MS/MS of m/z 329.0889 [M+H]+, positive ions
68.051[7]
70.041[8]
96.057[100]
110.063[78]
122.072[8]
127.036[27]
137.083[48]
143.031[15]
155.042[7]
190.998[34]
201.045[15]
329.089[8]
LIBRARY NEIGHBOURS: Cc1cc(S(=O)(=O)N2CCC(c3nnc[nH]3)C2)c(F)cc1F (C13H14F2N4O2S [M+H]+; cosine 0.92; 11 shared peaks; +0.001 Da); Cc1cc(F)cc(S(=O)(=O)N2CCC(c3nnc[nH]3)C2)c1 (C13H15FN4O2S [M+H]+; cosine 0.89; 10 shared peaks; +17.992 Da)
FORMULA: C13H14F2N4O2S
SMILES: Cc1cc(F)c(S(=O)(=O)N2CCC(c3nnc[nH]3)C2)cc1F
INSTRUMENT: Bruker timsTOF Pro 2
COLLISION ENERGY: 40 eV
CCS: 171.7
